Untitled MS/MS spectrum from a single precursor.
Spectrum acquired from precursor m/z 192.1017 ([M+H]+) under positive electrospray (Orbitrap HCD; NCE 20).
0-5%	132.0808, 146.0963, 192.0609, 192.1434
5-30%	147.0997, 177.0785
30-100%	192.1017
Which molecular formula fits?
C11H13NO2
Which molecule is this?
2-(1-methyl-2,3-dihydro-1H-indol-5-yl)acetic acid
Molecular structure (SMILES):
CN1CCc2cc(CC(=O)O)ccc21
